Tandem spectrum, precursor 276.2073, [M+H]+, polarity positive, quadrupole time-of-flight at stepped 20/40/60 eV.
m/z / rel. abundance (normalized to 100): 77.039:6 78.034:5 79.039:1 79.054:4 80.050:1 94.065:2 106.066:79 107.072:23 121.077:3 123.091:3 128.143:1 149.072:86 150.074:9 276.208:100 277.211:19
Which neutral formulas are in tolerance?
C16H25N3O (+0.9 ppm), C13H26FN3O2 (-3.2 ppm), C14H30NO2P (-5.1 ppm), C15H30ClNO (-5.7 ppm), C9H22FN9 (+6.6 ppm)
Top-ranked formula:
C16H25N3O
Common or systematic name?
rac-3-[(1R,2R)-2-(2,2-dimethylpropyl)cyclopropyl]-1-[(2-methylpyridin-3-yl)methyl]urea
Deduced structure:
Cc1ncccc1CNC(=O)NC1CC1CC(C)(C)C
